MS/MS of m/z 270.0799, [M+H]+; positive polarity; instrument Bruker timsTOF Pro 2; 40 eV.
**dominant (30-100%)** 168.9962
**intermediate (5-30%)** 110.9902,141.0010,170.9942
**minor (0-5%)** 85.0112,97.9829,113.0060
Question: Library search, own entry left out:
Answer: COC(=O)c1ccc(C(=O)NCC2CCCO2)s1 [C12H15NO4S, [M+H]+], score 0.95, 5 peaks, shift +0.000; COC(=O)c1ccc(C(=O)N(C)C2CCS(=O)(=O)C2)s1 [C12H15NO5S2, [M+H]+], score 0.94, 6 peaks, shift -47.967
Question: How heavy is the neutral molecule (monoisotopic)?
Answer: 269.0722
Question: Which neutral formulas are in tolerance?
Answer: C11H13FN3O2P (-1.2 ppm), C12H15NO4S (+1.7 ppm), C11H18Cl2FNO (-8.6 ppm); 23 CHNOPSFCl formulas within 10 ppm
Question: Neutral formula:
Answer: C12H15NO4S
Question: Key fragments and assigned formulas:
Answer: 168.9962 C7H5O3S+, 141.0010 C6H5O2S+, 110.9902 C5H3OS+, 97.9829 C4H2OS+
Question: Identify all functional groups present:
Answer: ester; amide; methoxy; thiophene
Question: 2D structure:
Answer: COC(=O)c1ccc(C(=O)NC2CCOC2C)s1
